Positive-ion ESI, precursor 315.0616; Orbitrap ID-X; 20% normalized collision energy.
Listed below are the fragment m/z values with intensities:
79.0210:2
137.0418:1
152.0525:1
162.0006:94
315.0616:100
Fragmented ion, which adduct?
[M+H]+
Neutral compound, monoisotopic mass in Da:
314.0548
What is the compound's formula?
C16H14N2OS2
What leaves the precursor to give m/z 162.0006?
C8H11NS
What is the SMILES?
O=C(c1ccc2ncsc2c1)N1CCC(c2ccsc2)C1
